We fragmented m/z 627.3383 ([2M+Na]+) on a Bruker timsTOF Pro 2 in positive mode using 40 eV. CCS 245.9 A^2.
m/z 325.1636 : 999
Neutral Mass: 302.1743
Formula: C16H22N4O2
